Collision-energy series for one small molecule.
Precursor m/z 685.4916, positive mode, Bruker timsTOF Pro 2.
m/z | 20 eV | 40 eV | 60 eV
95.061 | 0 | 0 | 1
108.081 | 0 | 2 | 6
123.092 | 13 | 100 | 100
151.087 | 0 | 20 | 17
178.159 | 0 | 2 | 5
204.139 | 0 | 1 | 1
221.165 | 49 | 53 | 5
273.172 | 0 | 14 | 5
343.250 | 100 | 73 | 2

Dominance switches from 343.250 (C20H31N4O+) to 123.092 (C7H11N2+) across the collision energy range.
Question: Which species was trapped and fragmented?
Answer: [2M+H]+
Question: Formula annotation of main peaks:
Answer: 343.250 C20H31N4O+, 273.172 C15H21N4O+, 221.165 C13H21N2O+, 151.087 C8H11N2O+, 123.092 C7H11N2+
Question: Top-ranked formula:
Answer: C20H30N4O
Question: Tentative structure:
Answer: Cc1c(NC(C)C(C)C)cccc1C(=O)NC(C)(C)c1cnn(C)c1
